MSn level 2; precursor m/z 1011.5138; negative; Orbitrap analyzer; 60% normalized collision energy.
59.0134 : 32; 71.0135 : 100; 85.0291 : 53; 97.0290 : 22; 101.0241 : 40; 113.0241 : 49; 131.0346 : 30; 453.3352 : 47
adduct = [M-H]-
neutral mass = 1012.5243
formula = C51H80O20
precursor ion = C51H79O20-
class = Prenol lipids / Terpene glycosides
smiles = C=C1CCC2(C(=O)O)CCC3(C)C(=CCC4C5(C)CCC(OC6OC(COC7OCC(O)C(OC8OCC(O)C(O)C8O)C7O)C(OC7OCC(O)C(O)C7O)C(O)C6O)C(C)(C)C5CCC43C)C2C1C
